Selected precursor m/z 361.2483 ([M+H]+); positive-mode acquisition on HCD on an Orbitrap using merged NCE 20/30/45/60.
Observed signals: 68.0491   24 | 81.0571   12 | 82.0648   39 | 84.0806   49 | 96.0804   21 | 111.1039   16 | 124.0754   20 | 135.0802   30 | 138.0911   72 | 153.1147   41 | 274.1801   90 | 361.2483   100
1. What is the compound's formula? C21H32N2O3
2. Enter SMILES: Cc1cc(C)cc(OCC(=O)N2CCCCC2CCN2CCOCC2)c1
